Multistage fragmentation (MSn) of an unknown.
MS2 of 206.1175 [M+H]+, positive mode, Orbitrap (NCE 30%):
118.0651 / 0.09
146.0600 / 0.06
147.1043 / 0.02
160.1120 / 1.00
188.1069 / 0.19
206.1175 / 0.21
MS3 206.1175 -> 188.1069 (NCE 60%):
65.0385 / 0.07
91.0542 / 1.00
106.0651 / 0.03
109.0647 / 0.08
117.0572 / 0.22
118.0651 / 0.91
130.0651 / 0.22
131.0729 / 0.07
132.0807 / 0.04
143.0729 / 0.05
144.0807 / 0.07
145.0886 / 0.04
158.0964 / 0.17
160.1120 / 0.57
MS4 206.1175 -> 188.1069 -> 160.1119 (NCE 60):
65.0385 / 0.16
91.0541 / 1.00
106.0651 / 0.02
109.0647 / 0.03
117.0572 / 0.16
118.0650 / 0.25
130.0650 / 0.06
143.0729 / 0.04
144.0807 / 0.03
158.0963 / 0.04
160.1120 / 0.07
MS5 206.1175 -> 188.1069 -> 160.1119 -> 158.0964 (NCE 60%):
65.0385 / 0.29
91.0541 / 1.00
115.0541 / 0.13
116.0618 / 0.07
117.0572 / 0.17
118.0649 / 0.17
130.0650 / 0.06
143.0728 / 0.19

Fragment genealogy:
C12H16NO2+ -(H2O)-> C12H14NO+ -(CO)-> C11H14N+ -(H2)-> C11H12N+
Anyone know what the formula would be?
C12H15NO2
Which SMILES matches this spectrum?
O=C(O)Cc1ccccc1N1CCCC1
